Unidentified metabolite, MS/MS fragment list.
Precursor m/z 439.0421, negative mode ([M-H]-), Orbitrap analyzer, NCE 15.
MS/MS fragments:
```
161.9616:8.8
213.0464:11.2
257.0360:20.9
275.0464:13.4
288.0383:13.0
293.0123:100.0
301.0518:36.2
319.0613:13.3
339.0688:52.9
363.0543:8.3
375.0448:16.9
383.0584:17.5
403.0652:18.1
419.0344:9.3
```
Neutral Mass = 440.0499
Formula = C18H12ClF3N4O4
Class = Organoheterocyclic compounds > Quinolines and derivatives > Quinoline carboxylic acids
Smiles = Nc1nc(-n2cc(C(=O)O)c(=O)c3cc(F)c(N4CC(O)C4)c(Cl)c32)c(F)cc1F
Name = Delafloxacin
